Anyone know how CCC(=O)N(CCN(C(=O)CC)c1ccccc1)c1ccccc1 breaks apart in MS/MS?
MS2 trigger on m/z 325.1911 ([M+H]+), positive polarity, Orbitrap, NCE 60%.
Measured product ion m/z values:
57.034	156	C3H5O+
118.065	25	C8H8N+
120.081	711	C8H10N+
176.107	999	C11H14NO+
251.155	39	C17H19N2+
